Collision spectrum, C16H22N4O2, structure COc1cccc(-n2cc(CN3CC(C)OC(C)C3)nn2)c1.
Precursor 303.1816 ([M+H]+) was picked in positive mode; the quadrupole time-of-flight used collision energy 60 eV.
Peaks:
strong (>30%): 117.058
medium (5-30%): 145.053 130.066 128.107 [C7H14NO+] 128.050 103.055 101.039 90.047 [C7H6+] 89.039 [C7H5+] 77.039 [C6H5+]
weak (<5%): 116.050 92.026 [C4H2N3+]
Ion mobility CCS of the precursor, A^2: 179.5
